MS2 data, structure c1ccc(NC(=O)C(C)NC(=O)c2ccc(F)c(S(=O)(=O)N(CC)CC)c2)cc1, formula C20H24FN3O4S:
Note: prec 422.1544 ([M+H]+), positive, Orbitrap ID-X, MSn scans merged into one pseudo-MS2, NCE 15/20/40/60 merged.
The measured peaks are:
**s (> 30 %)** 186.986, 258.059, 301.102, 329.096
**m (5–30 %)** 56.049, 57.014, 75.023, 83.029, 92.026, 94.065, 113.040, 121.028, 123.024, 123.035, 139.019, 151.030
